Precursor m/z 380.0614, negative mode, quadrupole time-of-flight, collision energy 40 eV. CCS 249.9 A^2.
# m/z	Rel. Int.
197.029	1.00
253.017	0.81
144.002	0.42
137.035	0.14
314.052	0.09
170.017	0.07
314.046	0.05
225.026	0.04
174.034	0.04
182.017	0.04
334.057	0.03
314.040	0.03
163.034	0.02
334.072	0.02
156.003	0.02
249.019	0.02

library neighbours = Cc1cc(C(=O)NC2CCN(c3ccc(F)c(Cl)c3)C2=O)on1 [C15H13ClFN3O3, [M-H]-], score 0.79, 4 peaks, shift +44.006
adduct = [M+HCOO]-
formula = C13H13ClF3N3O2
groups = lactam, urea, benzene ring, aryl fluoride, aryl chloride
smiles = O=C(NCC(F)F)NC1CCN(c2ccc(Cl)c(F)c2)C1=O
